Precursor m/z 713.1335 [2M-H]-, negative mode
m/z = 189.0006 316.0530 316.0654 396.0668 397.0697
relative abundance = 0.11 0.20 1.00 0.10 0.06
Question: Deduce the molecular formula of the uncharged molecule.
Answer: C15H14ClF2N3O3
Question: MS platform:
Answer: Bruker timsTOF Pro 2
Question: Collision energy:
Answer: 40 eV
Question: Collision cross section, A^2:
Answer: 267.0
